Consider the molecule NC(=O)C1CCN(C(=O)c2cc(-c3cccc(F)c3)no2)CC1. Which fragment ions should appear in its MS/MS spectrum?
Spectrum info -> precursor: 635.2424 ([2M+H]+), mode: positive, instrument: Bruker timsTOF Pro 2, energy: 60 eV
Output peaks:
81.069 3; 84.081 33; 110.059 2; 162.035 86; 190.029 11; 273.103 100
